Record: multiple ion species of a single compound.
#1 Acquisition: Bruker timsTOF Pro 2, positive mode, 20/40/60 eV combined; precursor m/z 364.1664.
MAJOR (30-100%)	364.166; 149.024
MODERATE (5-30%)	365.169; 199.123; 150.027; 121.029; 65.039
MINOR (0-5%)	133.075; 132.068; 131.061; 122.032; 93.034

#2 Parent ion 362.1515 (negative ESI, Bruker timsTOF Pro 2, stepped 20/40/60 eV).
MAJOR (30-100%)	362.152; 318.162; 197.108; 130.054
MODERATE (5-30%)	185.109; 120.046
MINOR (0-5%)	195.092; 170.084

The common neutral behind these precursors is 363.1591 from 364.1664 as [M+H]+; 363.1588 from 362.1515 as [M-H]-.
- Best-fit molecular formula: C21H21N3O3
- What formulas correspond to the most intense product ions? from the [M-H]- precursor, 318.162 C20H20N3O-; 197.108 C13H13N2-; 185.109 C12H13N2-; 130.054 C8H6N2-; 120.046 C7H6NO-
- What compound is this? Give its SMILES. O=C(O)c1ccc(C(=O)N2CCC(Cc3nc4ccccc4[nH]3)CC2)cc1
